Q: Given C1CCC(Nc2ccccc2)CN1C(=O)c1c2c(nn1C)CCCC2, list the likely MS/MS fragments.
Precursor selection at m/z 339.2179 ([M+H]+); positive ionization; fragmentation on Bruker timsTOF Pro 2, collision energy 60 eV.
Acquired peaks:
77.0395=40;94.0657=69;104.0502=24;106.0659=69;108.0814=24;117.0578=26;118.0658=45;120.0691=24;130.0655=31;132.0815=37;135.0559=93;135.0923=73;149.1080=63;163.0874=999;192.1141=30
